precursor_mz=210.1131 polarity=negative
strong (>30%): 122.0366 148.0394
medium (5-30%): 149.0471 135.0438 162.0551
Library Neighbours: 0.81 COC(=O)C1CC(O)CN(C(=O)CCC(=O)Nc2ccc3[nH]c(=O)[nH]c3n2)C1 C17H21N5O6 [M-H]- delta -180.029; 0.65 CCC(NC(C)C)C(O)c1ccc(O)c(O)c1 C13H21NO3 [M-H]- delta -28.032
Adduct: [M-H]-
Formula: C11H17NO3
Fragments: 149.0471 C8H7NO2-; 148.0394 C8H6NO2-; 122.0366 C7H6O2-
Rdbe: 4
Class: Benzenediols
Groups: phenol; alcohol; secondary amine; benzene ring
Smiles: CC(C)NCC(O)c1ccc(O)c(O)c1
Name: Isoproterenol
Instrument: Orbitrap ID-X
Collision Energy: NCE 60
